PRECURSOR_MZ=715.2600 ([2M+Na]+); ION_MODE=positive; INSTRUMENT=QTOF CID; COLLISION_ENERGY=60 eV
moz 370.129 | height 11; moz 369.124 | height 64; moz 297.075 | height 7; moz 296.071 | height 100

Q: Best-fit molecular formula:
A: C18H22N2O3S
